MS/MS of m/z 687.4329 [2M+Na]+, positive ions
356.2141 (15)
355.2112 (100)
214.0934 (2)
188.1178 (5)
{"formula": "C18H28N4O2", "fragments": "355.2112 C18H28N4NaO2+", "smiles": "CC1(NC(=O)NCc2ccn(C3CCCC3)n2)CCOC1C1CC1", "instrument": "Bruker timsTOF Pro 2", "collision_energy": "60 eV", "ccs": "253.5"}
